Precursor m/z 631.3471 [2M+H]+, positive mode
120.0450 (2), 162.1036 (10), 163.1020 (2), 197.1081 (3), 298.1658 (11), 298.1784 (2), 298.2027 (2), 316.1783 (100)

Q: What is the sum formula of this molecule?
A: C16H21N5O2
Q: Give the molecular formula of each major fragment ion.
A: 316.1783 C16H22N5O2+; 298.1658 C16H20N5O+; 162.1036 C9H12N3+
Q: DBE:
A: 9
Q: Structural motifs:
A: amide, alcohol, pyridine
Q: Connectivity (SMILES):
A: Cc1ccc(C(=O)NCC2CC(c3nncn3C)CC2O)cn1
Q: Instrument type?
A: Bruker timsTOF Pro 2
Q: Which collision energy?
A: stepped 20/40/60 eV
Q: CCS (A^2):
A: 288.0
